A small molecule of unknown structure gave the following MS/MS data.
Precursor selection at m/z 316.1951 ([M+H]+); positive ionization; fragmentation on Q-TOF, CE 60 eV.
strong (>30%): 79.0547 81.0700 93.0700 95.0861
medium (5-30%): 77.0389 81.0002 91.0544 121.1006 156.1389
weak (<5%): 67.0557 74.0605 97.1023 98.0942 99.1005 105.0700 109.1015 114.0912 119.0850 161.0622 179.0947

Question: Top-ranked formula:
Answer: C16H29NO3S
Question: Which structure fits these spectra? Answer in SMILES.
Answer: C1CCCCC1CCC(=O)NC1CCCC(S(C)(=O)=O)C1
Question: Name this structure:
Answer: 3-cyclohexyl-N-(3-methanesulfonylcyclohexyl)propanamide
